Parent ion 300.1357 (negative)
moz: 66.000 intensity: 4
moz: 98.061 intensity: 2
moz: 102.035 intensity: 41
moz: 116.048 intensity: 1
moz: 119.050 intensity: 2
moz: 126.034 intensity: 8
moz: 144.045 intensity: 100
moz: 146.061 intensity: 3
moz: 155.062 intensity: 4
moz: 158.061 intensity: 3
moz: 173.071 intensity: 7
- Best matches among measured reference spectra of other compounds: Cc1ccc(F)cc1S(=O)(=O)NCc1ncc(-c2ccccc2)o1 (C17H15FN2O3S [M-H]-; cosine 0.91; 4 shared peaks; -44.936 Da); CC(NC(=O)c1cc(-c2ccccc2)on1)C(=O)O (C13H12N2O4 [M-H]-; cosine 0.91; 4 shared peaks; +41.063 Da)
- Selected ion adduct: [M-H]-
- Formula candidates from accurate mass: C16H19N3O3 (+1.1 ppm), C9H19N9OS (-1.2 ppm), C11H20ClN7O (+4.0 ppm), C13H26ClF2NS (-4.2 ppm), C14H24NO4P (-4.4 ppm); 30 CHNOPSFCl formulas within 10 ppm
- Formula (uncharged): C16H19N3O3
- What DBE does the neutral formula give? 9
- Functional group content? amide; alcohol; secondary amine; benzene ring; piperidine
- SMILES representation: N(Cc1ncc(-c2ccccc2)o1)C(=O)C1(O)CCCNC1
- Name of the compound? 3-hydroxy-N-[(5-phenyl-1,3-oxazol-2-yl)methyl]piperidine-3-carboxamide
- Instrument: Bruker timsTOF Pro 2
- Energy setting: 40 eV
- Collision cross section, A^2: 176.1
